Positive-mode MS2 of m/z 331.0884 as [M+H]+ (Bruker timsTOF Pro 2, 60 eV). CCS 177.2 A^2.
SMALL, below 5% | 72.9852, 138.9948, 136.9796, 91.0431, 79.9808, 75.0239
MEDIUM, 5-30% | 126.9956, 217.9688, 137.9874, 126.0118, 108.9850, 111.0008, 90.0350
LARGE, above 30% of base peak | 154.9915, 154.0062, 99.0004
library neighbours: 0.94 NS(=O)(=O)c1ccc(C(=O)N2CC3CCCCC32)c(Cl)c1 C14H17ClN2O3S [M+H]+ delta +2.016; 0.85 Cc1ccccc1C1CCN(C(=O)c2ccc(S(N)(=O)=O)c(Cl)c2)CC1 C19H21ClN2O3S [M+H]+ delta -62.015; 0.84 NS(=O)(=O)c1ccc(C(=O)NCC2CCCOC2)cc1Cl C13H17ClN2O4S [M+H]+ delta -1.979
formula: C14H19ClN2O3S
smiles: CC(C)C1(CNC(=O)c2ccc(S(N)(=O)=O)cc2Cl)CC1
